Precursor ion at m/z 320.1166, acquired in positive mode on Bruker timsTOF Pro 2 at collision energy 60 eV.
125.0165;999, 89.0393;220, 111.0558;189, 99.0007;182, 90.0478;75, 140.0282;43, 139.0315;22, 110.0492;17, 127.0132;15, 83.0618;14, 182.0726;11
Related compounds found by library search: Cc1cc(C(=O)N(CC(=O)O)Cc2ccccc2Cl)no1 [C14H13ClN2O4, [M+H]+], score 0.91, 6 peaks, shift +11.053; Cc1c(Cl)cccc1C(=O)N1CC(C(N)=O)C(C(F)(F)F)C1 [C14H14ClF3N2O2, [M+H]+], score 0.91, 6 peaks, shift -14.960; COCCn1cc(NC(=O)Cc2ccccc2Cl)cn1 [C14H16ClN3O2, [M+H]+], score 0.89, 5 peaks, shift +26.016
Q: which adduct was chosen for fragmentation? [M+H]+
What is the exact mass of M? 319.1088
What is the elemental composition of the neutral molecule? C16H18ClN3O2
Key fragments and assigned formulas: 125.0165 C7H6Cl+; 111.0558 C5H7N2O+; 89.0393 C7H5+
Annotated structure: COc1nccc(C(=O)N(Cc2cccc(Cl)c2)C(C)C)n1
Substance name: N-[(3-chlorophenyl)methyl]-2-methoxy-N-(propan-2-yl)pyrimidine-4-carboxamide
